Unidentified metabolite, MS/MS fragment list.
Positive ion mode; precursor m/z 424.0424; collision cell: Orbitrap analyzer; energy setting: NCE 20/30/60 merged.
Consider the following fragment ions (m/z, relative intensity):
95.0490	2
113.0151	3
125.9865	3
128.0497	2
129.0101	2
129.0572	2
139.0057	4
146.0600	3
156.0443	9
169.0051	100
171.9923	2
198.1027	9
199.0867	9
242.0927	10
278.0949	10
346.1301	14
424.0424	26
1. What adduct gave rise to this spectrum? [M+H]+
2. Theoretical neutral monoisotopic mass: 423.0349
3. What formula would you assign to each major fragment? 278.0949 C15H17ClNO2+; 169.0051 C8H6ClO2+; 125.9865 C6H3ClO+
4. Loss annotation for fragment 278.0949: C3H3BrN2
5. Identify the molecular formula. C18H19BrClN3O2
6. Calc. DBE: 10
7. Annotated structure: COc1ccc(Cl)cc1C(=O)N1C2CCC1CC(n1cc(Br)cn1)C2
